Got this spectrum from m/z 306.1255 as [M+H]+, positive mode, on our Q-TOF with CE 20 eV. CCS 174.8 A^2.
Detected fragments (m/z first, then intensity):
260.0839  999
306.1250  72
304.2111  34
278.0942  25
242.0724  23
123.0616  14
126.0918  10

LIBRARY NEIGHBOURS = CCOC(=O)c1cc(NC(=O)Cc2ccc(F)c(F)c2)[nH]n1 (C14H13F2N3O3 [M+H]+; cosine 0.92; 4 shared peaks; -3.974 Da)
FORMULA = C15H16FN3O3
SMILES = CCOC(=O)c1cc(NC(=O)C(C)c2cccc(F)c2)[nH]n1
